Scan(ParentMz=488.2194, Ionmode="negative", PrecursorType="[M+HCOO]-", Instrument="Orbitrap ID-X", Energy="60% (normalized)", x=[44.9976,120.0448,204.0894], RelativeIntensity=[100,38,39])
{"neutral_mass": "443.2209", "formula": "C27H29N3O3", "smiles": "CCOc1ccc(N2CC(CNC(=O)NC(c3ccccc3)c3ccccc3)CC2=O)cc1"}
